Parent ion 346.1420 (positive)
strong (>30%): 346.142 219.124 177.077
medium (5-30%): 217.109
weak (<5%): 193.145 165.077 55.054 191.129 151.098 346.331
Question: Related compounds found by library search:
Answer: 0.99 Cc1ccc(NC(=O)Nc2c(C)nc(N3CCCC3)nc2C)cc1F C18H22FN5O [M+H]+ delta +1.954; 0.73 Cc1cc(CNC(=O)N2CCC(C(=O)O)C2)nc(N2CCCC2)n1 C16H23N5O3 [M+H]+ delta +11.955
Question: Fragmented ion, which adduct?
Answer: [M+H]+
Question: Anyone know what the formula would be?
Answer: C17H20ClN5O
Question: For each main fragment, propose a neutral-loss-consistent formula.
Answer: 219.124 C11H15N4O+, 217.109 C11H13N4O+, 193.145 C10H17N4+, 177.077 C8H9N4O+, 165.077 C7H9N4O+
Question: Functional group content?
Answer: urea; benzene ring; pyrrolidine; pyrimidine; aryl chloride
Question: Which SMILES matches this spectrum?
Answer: Cc1nc(N2CCCC2)nc(C)c1NC(=O)Nc1ccccc1Cl
Question: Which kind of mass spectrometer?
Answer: Orbitrap ID-X
Question: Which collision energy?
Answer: NCE 20/45/60 merged
